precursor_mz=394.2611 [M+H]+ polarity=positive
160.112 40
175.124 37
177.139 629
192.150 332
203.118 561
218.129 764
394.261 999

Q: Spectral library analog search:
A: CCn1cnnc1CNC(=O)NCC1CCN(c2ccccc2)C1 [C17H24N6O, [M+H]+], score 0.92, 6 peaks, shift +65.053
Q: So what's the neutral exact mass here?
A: 393.2529
Q: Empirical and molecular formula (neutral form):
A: C23H31N5O
Q: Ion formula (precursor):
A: C23H32N5O+
Q: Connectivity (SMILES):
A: CN1CCC(NC(=O)NC2CCN(Cc3ccncc3)CC2)C1c1ccccc1
Q: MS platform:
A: Bruker timsTOF Pro 2
Q: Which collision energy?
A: 20 eV
Q: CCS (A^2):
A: 210.7
